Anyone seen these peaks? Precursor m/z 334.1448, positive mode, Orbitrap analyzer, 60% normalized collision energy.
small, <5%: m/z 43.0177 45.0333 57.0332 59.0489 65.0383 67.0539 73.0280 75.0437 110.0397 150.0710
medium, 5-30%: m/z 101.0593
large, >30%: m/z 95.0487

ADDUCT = [M+H]+
FORMULA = C18H20FNO4
SMILES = Cc1ccc(CN(C(=O)C2OCCOC2C)c2ccc(F)cc2)o1
